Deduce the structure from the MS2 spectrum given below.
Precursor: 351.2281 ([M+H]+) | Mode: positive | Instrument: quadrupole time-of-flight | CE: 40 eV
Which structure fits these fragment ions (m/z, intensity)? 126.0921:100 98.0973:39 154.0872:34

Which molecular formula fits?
C19H30N2O4
Structure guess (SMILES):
O=C(O)C1CC(C2CCCCC2)CN1C(=O)CN1CCCCCC1=O
Title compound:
4-cyclohexyl-1-[2-(2-oxoazepan-1-yl)acetyl]pyrrolidine-2-carboxylic acid
